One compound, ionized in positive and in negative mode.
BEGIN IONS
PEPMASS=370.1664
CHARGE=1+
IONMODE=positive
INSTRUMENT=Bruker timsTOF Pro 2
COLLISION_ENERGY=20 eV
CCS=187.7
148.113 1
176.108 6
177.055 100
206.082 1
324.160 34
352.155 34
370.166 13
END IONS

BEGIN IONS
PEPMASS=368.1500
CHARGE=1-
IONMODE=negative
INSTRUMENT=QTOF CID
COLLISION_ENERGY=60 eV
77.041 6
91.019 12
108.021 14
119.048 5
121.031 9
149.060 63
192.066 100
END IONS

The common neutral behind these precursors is 369.1591 from 370.1664 as [M+H]+; 369.1573 from 368.1500 as [M-H]-.
1. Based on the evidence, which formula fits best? C21H23NO5
2. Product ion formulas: from the [M+H]+ precursor, 352.155 C21H22NO4+; 324.160 C20H22NO3+; 177.055 C10H9O3+; 176.108 C11H14NO+
3. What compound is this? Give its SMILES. CCC(CNC(=O)c1ccc2c(c1)OCCCO2)(C(=O)O)c1ccccc1
